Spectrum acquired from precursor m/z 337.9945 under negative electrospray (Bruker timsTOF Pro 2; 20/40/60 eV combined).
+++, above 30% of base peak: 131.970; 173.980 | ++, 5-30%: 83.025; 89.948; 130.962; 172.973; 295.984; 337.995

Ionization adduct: [M-H]-
MS2 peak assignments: 295.984 C10H7ClN5S2-; 173.980 C4H4N3OS2-; 131.970 C2H2N3S2-
Deduce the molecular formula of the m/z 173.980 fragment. C4H4N3OS2-
From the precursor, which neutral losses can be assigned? C2H2O (ketene) to 295.984
Neutral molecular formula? C12H10ClN5OS2
Unsaturation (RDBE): 10
Notes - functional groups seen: amide; thioether; benzene ring; imidazole; aryl chloride
Translate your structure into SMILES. CC(=O)Nc1nnc(SCc2nc3cc(Cl)ccc3[nH]2)s1
